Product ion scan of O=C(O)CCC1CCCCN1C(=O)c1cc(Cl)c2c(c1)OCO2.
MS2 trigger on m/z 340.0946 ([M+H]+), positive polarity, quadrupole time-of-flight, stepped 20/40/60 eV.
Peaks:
99.0000 ... 14
140.1077 ... 9
154.9901 ... 20
182.9851 ... 100
340.0945 ... 12
